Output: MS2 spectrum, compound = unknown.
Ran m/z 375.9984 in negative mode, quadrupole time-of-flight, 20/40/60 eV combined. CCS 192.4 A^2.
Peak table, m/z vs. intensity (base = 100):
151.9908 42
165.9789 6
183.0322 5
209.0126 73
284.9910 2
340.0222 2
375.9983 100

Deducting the [M-H]- adduct from the precursor gives 375.9984 + 1.0073 = 377.0057 Da.
Elemental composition C16H12ClN3O2S2 (-0.7 ppm, RDBE 12), picked from 171 formulas within 10 ppm.
Peak-by-peak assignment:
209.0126 C9H6ClN2O2-, loss of C7H5NS2
183.0322 C8H8ClN2O-, loss of C8H3NOS2
165.9789 C7H4NS2-, loss of C9H7ClN2O2
151.9908 C7H3ClNO-, loss of C9H8N2OS2
Bond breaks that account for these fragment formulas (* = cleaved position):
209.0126 *C(=O)Nc1cc(C(=O)NC)ccc1Cl
183.0322 *Nc1cc(C(=O)NC)ccc1Cl
165.9789 *c1csc(-c2cccs2)n1
Confirmed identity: N-[2-chloro-5-(methylcarbamoyl)phenyl]-2-(thiophen-2-yl)-1,3-thiazole-4-carboxamide, C16H12ClN3O2S2, s1cc(C(=O)Nc2cc(C(=O)NC)ccc2Cl)nc1-c1cccs1
